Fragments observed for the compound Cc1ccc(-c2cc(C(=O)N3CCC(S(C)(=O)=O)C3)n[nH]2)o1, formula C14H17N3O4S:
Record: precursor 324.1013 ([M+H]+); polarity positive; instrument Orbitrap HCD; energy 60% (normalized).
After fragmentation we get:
abundant (over 30%): m/z 119.049 120.044 193.061
less abundant (5 to 30%): m/z 43.018 65.038 [C5H5+] 91.054 105.045 [C6H5N2+] 175.050 [C9H7N2O2+]
